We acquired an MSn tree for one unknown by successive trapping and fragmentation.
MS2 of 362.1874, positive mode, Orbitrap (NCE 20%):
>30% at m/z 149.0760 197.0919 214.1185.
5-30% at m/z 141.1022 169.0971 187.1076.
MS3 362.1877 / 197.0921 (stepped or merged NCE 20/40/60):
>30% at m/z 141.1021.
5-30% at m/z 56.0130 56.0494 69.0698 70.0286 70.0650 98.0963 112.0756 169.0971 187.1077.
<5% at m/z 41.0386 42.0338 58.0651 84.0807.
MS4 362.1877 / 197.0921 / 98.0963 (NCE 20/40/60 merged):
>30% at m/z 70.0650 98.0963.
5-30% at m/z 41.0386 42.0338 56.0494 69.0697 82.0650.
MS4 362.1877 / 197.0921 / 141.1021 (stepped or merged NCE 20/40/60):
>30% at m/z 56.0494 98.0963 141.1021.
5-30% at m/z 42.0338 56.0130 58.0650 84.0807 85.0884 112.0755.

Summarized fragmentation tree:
C19H25FN3O3+, minus C10H12FN gives C9H13N2O3+, minus C3HNO3 gives C6H12N+
C19H25FN3O3+, minus C10H12FN gives C9H13N2O3+, minus C2O2 gives C7H13N2O+
Question: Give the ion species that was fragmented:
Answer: [M+H]+
Question: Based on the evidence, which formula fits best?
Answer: C19H24FN3O3
Question: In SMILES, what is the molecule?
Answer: CCC1(CC)NC(=O)N(CC(=O)NC2CCCc3ccc(F)cc32)C1=O
